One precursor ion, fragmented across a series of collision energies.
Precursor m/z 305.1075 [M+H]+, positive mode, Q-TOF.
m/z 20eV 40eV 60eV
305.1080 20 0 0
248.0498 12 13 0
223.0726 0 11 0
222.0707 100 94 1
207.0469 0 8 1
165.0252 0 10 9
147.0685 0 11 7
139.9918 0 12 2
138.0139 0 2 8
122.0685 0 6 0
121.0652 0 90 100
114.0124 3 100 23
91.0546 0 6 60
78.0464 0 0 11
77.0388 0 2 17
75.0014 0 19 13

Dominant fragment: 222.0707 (C10H12N3OS+) at low energy, 121.0652 (C8H9O+) at high energy.
Fragments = 248.0498 C11H10N3O2S+; 222.0707 C10H12N3OS+; 139.9918 C4H2N3OS+; 121.0652 C8H9O+; 114.0124 C3H4N3S+; 91.0546 C7H7+; 78.0464 C6H6+; 77.0388 C6H5+
Formula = C14H16N4O2S
Smiles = O=C(NCC=C)Nc1nnc(Cc2cccc(OC)c2)s1
